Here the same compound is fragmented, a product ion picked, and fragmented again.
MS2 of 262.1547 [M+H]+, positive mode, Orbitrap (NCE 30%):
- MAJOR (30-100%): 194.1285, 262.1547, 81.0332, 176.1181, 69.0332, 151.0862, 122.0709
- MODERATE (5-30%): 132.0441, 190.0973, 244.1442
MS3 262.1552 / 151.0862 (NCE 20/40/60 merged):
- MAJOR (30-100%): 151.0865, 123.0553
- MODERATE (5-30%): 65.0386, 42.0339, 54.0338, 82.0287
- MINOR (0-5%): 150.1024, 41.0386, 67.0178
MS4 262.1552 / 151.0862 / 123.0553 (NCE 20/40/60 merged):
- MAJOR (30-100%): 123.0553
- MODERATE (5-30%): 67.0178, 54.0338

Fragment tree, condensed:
C14H20N3O2+, minus C6H9NO gives C8H11N2O+, minus C2H4 gives C6H7N2O+
{"formula": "C14H19N3O2", "smiles": "O=C(Nc1cccnc1N1CCC(O)CC1)C1CC1"}
